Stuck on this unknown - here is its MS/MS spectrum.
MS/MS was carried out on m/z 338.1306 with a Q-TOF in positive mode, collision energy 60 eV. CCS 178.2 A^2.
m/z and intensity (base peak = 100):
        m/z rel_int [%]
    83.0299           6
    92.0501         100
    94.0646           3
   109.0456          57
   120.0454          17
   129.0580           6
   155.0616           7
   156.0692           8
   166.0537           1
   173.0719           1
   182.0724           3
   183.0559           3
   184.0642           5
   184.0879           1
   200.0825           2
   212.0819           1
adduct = [M+H]+
formula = C19H16FN3O2
smiles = Cc1ncccc1C(=O)Nc1cccn(Cc2ccc(F)cc2)c1=O
